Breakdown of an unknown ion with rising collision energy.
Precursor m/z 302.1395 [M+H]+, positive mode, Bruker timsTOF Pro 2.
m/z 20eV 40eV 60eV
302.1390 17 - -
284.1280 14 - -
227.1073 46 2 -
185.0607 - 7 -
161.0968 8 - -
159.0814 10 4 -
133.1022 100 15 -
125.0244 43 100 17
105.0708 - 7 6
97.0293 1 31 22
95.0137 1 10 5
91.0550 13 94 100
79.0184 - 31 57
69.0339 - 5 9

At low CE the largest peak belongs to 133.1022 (C10H13+); by high CE, 91.0550 (C7H7+) is largest.
formula	C17H19NO4
smiles	CC(C)(Cc1ccccc1)C(=O)NCc1ccc(C(=O)O)o1
name	5-[(2-benzyl-2-methylpropanamido)methyl]furan-2-carboxylic acid
